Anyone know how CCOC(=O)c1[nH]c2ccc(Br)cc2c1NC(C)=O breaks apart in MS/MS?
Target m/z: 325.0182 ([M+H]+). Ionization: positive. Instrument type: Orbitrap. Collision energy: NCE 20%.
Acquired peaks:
(236.9659, 100) "C9H6BrN2O+"
(278.9767, 51) "C11H8BrN2O2+"
(283.0079, 28) "C11H12BrN2O2+"
(307.0081, 6) "C13H12BrN2O2+"
(325.0180, 2) "C13H14BrN2O3+"
